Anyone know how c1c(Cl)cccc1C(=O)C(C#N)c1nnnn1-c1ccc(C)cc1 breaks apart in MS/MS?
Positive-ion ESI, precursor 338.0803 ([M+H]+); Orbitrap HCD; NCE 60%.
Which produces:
129.0096 / 423
138.9940 / 1000
139.0055 / 492
143.0599 / 337
145.0758 / 190
170.0711 / 974
